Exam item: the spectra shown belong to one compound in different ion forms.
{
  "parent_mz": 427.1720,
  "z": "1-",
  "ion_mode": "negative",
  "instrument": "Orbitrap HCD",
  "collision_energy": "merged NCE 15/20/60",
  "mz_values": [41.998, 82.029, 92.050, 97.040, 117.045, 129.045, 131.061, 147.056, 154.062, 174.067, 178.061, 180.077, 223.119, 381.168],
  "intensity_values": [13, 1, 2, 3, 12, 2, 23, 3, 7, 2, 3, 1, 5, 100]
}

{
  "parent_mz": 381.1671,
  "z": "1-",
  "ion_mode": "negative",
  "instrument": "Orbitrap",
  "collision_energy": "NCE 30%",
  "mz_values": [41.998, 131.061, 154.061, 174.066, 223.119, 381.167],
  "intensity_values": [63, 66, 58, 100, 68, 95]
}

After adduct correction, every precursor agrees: 382.1738 from 427.1720 as [M+HCOO]-; 382.1744 from 381.1671 as [M-H]-.
Question: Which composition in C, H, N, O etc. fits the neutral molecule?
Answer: C19H22N6O3
Question: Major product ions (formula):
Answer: from the [M-H]- precursor, 223.119 C10H15N4O2-, 174.066 C9H8N3O-, 154.061 C6H8N3O2-, 131.061 C8H7N2-, 41.998 CNO-
Question: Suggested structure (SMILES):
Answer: C(C(=O)NC1CCN(c2cc(=O)n(C)c(=O)n2C)C1)n1cnc2ccccc21
